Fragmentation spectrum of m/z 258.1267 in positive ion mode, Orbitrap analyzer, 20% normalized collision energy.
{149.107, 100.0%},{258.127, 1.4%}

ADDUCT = [M+H]+
FORMULA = C11H19N3O2S
FRAGMENTS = 149.107 C9H13N2+
SMILES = O=S(=O)(CC)NC(C)c1cc2n(n1)CCCC2
